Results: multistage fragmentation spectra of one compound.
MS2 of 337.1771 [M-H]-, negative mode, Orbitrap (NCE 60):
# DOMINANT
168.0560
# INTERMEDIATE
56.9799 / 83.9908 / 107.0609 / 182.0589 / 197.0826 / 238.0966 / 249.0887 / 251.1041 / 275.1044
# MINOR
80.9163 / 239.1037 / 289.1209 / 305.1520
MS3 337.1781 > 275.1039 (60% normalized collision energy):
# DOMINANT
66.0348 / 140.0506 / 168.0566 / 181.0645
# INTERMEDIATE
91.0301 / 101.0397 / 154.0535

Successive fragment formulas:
C18H21N6O- -(C3H10O)-> C15H11N6-
{"formula": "C18H22N6O", "smiles": "COC1CCN(c2nnc(-c3cc(-c4ccccc4)n[nH]3)n2C)CC1"}
